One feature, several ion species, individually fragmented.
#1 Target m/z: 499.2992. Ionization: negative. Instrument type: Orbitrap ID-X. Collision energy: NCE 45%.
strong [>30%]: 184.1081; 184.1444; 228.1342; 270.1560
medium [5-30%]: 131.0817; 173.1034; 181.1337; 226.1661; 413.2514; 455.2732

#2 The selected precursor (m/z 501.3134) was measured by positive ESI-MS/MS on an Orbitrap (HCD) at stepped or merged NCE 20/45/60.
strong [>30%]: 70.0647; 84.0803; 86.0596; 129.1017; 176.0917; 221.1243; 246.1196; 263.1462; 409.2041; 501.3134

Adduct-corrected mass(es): 500.3065 from 499.2992 as [M-H]-, 500.3061 from 501.3134 as [M+H]+.
Which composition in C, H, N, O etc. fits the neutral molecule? C21H40N8O6
Annotated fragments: from the [M+H]+ precursor, 129.1017 C6H13N2O+; 86.0596 C4H8NO+; 84.0803 C5H10N+; 70.0647 C4H8N+
Molecule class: Polypeptides
Annotation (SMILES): CC(O)C(N)C(=O)NC(CCCCN)C(=O)N1CCCC1C(=O)NC(CCCN=C(N)N)C(=O)O
Name: Tuftsin
